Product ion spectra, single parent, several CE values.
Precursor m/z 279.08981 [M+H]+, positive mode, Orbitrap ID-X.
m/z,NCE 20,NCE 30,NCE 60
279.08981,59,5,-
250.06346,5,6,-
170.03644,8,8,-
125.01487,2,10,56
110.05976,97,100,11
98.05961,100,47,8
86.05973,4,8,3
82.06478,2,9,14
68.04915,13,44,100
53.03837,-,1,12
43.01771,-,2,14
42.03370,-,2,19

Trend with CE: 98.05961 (C5H8NO+) dominant early, 68.04915 (C4H6N+) dominant late.
Annotated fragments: 125.01487 C7H6Cl+; 110.05976 C6H8NO+; 98.05961 C5H8NO+; 82.06478 C5H8N+; 68.04915 C4H6N+; 43.01771 C2H3O+; 42.03370 C2H4N+. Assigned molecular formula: C14H15ClN2O2. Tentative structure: Cc1noc(C)c1CNC(=O)Cc1cccc(Cl)c1.
